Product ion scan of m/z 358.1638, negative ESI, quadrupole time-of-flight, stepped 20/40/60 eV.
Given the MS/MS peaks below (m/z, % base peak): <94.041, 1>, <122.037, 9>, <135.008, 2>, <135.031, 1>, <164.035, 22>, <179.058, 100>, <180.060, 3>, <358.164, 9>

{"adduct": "[M-H]-", "formula": "C16H21N7O3", "smiles": "Cc1nn(C)c(NC(=O)CCn2cnc3c2c(=O)n(C)c(=O)n3C)c1C", "name": "3-(1,3-dimethyl-2,6-dioxo-2,3,6,7-tetrahydro-1H-purin-7-yl)-N-(1,3,4-trimethyl-1H-pyrazol-5-yl)propanamide"}
